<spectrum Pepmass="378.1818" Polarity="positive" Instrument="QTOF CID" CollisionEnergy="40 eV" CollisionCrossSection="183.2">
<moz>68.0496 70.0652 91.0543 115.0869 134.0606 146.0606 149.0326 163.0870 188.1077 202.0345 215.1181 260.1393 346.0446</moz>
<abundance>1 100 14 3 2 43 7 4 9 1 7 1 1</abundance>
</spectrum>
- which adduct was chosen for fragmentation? [M+H]+
- State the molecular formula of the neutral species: C22H23N3O3
- Tentative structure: O=C(NCCc1nc2ccccc2o1)C1CCCN1C(=O)Cc1ccccc1
